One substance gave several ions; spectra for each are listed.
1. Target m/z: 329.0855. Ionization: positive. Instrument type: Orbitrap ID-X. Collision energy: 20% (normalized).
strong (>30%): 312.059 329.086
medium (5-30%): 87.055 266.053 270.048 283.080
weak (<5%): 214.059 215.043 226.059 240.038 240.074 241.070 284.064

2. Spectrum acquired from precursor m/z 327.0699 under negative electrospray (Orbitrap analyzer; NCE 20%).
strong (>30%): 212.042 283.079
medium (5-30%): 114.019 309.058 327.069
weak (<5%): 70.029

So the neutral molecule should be 328.0782 from 329.0855 as [M+H]+, 328.0772 from 327.0699 as [M-H]-.
- Which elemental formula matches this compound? C13H11F3N4O3
- Fragment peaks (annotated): from the [M-H]- precursor, 309.058 C13H8F3N4O2-, 283.079 C12H10F3N4O-, 212.042 C9H5F3N3-, 114.019 C4H4NO3-
- Translate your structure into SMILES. NC(=O)CC(Nc1nc(C(F)(F)F)nc2ccccc12)C(=O)O
- Name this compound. 3-carbamoyl-2-{[2-(trifluoromethyl)quinazolin-4-yl]amino}propanoic acid
